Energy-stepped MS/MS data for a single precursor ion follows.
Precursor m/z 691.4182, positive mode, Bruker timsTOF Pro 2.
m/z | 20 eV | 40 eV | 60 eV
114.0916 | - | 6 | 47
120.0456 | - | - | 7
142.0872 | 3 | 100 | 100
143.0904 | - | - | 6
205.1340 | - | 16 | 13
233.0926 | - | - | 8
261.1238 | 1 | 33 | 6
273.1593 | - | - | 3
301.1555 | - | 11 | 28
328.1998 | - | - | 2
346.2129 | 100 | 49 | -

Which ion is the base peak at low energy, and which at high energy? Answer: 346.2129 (C19H28N3O3+) and 142.0872 (C7H12NO2+), respectively.
Precursor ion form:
[2M+H]+
Assigned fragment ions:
346.2129 C19H28N3O3+; 301.1555 C17H21N2O3+; 261.1238 C14H17N2O3+; 205.1340 C12H17N2O+; 142.0872 C7H12NO2+; 114.0916 C6H12NO+
Give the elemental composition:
C19H27N3O3
Inferred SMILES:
CCNC(=O)CCCC(=O)Nc1ccc(C(=O)NC2CCCC2)cc1
